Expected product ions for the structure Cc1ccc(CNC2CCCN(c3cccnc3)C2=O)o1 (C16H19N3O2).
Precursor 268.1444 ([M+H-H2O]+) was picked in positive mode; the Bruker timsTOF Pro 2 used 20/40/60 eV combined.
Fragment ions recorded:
77.039 (3, C6H5+), 79.042 (14, C5H5N+), 81.057 (5, C5H7N+), 92.049 (4, C6H6N+), 93.057 (6, C6H7N+), 94.066 (11, C6H8N+), 95.061 (4, C5H7N2+), 105.045 (4, C6H5N2+), 106.053 (18, C6H6N2+), 121.077 (100, C7H9N2+), 149.072 (13, C8H9N2O+), 268.145 (97, C16H18N3O+)
CCS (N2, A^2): 161.5
